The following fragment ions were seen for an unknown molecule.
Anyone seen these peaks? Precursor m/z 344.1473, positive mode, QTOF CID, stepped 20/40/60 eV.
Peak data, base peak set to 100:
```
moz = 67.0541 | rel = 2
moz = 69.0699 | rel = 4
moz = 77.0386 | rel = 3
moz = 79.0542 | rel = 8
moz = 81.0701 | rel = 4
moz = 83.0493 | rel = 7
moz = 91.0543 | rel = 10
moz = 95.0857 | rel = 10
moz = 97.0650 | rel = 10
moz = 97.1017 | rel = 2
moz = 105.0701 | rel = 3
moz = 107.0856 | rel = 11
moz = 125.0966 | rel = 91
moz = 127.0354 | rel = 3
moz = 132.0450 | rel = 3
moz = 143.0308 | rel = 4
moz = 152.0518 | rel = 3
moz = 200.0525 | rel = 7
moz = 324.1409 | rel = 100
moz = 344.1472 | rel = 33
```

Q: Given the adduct [M+H]+, what is the neutral mass? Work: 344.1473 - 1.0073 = 343.1400 Da.
Exam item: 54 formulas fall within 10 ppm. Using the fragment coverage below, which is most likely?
C12H18FN7O4 -1.2 ppm, 100%
C17H20F3NO3 +1.4 ppm, 100%
C13H19F2N7S +2.8 ppm, 100%
C20H19F2NO2 +4.8 ppm, 100%
Explained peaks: C17H20F3NO3 ties C12H18FN7O4. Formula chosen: C17H20F3NO3 (+1.4 ppm, RDBE 7).
Fragment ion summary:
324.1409 C17H20F2NO3+, loss of hydrogen fluoride (FH)
125.0966 C8H13O+, loss of C9H8F3NO2
107.0856 C8H11+, loss of C9H10F3NO3
97.0650 C6H9O+, loss of C11H12F3NO2
95.0857 C7H11+, loss of C10H10F3NO3
91.0543 C7H7+, loss of C10H14F3NO3
79.0542 C6H7+, loss of C11H14F3NO3
Assign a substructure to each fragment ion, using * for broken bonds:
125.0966 *C1C2CCOC2C1(C)C
79.0542 *c1ccccc1*
Spectrum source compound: CC1(C)C(NC(=O)COc2ccccc2C(F)(F)F)C2CCOC21, C17H20F3NO3.
